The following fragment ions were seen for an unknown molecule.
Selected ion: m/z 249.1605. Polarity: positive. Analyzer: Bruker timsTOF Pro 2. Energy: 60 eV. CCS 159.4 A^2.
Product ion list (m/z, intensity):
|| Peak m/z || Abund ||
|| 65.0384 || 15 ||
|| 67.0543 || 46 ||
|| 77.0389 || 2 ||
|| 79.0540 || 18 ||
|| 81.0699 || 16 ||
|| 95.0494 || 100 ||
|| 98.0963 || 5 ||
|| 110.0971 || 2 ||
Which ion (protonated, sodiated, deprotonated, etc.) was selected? [M+H]+. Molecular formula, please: C14H20N2O2. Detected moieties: amide, lactam, piperazine. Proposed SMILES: O=C1CN(C(=O)C2=CCCC2)C2CCCCC2N1.
